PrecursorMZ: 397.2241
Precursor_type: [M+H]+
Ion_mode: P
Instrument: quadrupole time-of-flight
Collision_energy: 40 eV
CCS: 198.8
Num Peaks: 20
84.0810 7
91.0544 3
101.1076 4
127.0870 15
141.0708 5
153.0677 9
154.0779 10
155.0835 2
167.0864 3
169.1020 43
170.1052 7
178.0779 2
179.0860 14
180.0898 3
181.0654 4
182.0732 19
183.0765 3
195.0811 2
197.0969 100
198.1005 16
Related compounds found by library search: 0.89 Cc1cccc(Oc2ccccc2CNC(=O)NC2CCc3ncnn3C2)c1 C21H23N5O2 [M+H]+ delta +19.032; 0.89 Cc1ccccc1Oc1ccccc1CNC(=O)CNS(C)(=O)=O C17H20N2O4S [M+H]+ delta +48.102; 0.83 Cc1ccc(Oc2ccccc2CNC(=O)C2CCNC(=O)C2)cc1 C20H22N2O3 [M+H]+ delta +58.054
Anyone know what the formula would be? C22H28N4O3
Annotate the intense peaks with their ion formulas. 197.0969 C14H13O+; 169.1020 C13H13+; 127.0870 C6H11N2O+
Annotated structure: CNC(=O)NC1CCN(C(=O)NCc2ccc(C)cc2Oc2ccccc2)CC1
